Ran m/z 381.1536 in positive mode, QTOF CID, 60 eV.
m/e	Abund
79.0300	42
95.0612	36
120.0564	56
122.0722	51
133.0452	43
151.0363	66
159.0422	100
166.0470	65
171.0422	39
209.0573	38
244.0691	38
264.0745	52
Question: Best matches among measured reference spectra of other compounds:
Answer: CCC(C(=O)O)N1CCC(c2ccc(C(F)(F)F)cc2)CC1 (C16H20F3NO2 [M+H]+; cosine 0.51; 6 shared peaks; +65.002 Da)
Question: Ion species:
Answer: [M+H]+
Question: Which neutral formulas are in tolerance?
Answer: C18H19F3N4O2 (+0.8 ppm), C17H26F2O5S (-1.5 ppm), C14H25ClF4N2O3 (-7.0 ppm), C17H25N4O2PS (+7.2 ppm), C16H27F2N2O2PS (-9.4 ppm); 108 CHNOPSFCl formulas within 10 ppm
Question: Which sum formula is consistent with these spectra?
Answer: C18H19F3N4O2
Question: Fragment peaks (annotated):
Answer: 264.0745 C13H9F3N3+, 171.0422 C9H6F3+, 159.0422 C8H6F3+, 133.0452 C9H6F+
Question: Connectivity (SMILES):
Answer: O=C(NCC)c1ccc(N2CCOC(c3cccc(C(F)(F)F)c3)C2)nn1
